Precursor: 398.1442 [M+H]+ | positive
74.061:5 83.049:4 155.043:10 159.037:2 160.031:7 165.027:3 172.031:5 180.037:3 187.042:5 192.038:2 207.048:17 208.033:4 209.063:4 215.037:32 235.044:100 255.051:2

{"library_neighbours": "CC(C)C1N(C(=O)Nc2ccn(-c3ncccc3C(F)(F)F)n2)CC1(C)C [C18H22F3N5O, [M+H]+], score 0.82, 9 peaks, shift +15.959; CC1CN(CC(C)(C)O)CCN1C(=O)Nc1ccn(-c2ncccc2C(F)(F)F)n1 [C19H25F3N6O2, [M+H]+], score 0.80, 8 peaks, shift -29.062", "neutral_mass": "397.1362", "candidate_formulas": "C11H24Cl2F3N7O (-0.6 ppm), C17H18F3N5O3 (+1.9 ppm), C13H25FN5O4PS (+5.1 ppm), C18H24ClN3O5 (-8.9 ppm); 127 CHNOPSFCl formulas within 10 ppm", "formula": "C17H18F3N5O3", "name": "N-{1-[3-(trifluoromethyl)pyridin-2-yl]-1H-pyrazol-3-yl}-2,6-dioxa-9-azaspiro[4.5]decane-9-carboxamide", "smiles": "O=C(Nc1ccn(-c2ncccc2C(F)(F)F)n1)N1CCOC2(CCOC2)C1", "instrument": "Bruker timsTOF Pro 2", "collision_energy": "60 eV", "ccs": "187.6"}
